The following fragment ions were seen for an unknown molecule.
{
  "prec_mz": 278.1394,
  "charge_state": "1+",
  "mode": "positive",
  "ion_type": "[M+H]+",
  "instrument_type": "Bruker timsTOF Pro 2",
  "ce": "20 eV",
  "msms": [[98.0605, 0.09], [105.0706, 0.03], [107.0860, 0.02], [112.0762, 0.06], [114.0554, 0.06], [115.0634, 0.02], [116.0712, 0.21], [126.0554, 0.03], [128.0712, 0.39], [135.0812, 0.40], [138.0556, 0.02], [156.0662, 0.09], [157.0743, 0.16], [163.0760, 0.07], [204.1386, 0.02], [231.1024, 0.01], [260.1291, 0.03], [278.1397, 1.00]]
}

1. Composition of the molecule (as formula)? C15H19NO4
2. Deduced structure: Cc1ccc(OCC(=O)N2CCC(C(=O)O)C2)cc1C
